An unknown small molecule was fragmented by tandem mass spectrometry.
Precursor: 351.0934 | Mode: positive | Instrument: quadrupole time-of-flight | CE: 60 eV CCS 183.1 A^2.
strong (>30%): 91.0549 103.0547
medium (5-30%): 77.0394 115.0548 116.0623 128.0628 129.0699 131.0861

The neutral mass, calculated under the [M+H]+ assumption, is 351.0934 - 1.0073 = 350.0861 Da.
A 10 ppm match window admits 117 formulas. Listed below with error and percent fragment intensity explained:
C17H16ClF5 +0.2 ppm, 100%
C25H15Cl -0.3 ppm, 100%
C17H19ClN2O2S +1.6 ppm, 100%
Fragment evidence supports C17H19ClN2O2S and C25H15Cl equally; accepted formula C17H19ClN2O2S at +1.6 ppm with RDBE 9.
Key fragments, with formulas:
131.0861 C10H11+, loss of C7H9ClN2O2S
129.0699 C10H9+, loss of C7H11ClN2O2S
128.0628 C10H8+, loss of C7H12ClN2O2S
116.0623 C9H8+, loss of C8H12ClN2O2S
115.0548 C9H7+, loss of C8H13ClN2O2S
103.0547 C8H7+, loss of C9H13ClN2O2S
91.0549 C7H7+, loss of C10H13ClN2O2S; benzyl/tropylium
77.0394 C6H5+, loss of C11H15ClN2O2S; phenyl
Interpreted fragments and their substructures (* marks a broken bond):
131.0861 *CC1(c2ccccc2)CC1
129.0699 *CC1(c2ccccc2)CC1
116.0623 *C1(c2ccccc2)CC1
115.0548 *C1(c2ccccc2)CC1
Our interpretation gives 2-chloro-4-({[(1-phenylcyclopropyl)methyl]amino}methyl)benzene-1-sulfonamide (C17H19ClN2O2S): c1cccc(C2(CNCc3ccc(S(N)(=O)=O)c(Cl)c3)CC2)c1
